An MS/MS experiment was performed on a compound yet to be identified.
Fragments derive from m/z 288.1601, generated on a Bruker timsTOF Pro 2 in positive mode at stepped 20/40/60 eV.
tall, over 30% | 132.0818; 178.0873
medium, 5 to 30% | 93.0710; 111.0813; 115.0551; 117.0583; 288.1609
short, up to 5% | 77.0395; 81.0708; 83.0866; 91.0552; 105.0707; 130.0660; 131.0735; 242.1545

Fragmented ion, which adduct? [M+H]+. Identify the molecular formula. C17H21NO3. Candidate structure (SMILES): O=C(O)C1CCN(C(=O)CCC2CCC2)c2ccccc21.
